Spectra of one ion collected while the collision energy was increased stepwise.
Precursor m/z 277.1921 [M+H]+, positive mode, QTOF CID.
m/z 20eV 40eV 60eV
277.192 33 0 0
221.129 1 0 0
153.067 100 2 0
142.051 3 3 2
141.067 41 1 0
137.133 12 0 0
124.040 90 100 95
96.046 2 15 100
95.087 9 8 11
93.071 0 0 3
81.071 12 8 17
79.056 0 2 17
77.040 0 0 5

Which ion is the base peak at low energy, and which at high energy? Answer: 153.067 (C7H9N2O2+) and 96.046 (C5H6NO+), respectively.
For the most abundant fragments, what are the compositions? 153.067 C7H9N2O2+, 141.067 C6H9N2O2+, 137.133 C10H17+, 124.040 C6H6NO2+, 96.046 C5H6NO+, 95.087 C7H11+, 81.071 C6H9+, 79.056 C6H7+
Which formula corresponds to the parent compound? C16H24N2O2
Translate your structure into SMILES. CCc1nc(C(=O)N2CC3(CCCC3)C2C(C)C)co1
Compound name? 2-(2-ethyl-1,3-oxazole-4-carbonyl)-1-(propan-2-yl)-2-azaspiro[3.4]octane
